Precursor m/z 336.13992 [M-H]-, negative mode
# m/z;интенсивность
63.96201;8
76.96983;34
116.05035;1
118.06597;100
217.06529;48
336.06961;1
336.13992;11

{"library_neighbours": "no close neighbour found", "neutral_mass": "337.1460", "candidate_formulas": "C14H28NO4PS (-1.4 ppm), C16H20F5NO (+2.0 ppm), C16H23N3O3S (+3.5 ppm); 22 CHNOPSFCl formulas within 5 ppm", "formula": "C16H23N3O3S", "fragments": "217.06529 C8H13N2O3S-, 118.06597 C8H8N-, 76.96983 CHO2S-, 63.96201 O2S-", "smiles": "CS(=O)(=O)NCC1CCCCN1C(=O)N1CCc2ccccc21", "instrument": "Orbitrap ID-X", "collision_energy": "NCE 15%"}
